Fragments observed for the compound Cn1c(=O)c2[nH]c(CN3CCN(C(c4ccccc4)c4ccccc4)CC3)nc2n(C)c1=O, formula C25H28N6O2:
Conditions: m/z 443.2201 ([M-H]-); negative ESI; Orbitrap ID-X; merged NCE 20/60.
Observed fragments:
177.0410   15 [C7H5N4O2-], 192.0643   100 [C8H8N4O2-], 205.0721   3 [C9H9N4O2-], 218.0675   3 [C9H8N5O2-], 219.0752   5 [C9H9N5O2-], 220.0829   4 [C9H10N5O2-], 232.0829   13 [C10H10N5O2-], 443.2189   37 [C25H27N6O2-]
